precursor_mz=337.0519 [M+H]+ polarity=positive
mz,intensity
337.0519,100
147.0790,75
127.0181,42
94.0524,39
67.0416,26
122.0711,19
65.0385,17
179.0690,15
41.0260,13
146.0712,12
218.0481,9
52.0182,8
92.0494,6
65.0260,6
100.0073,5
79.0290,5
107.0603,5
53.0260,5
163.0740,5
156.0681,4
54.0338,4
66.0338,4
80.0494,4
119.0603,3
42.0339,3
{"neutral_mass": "336.0448", "formula": "C14H13ClN4O2S", "smiles": "CCc1nnc2ccc(S(=O)(=O)Nc3ccc(Cl)cc3)cn12", "instrument": "Orbitrap ID-X, MSn scans merged into one pseudo-MS2", "collision_energy": "stepped or merged NCE 20/40/45/60"}
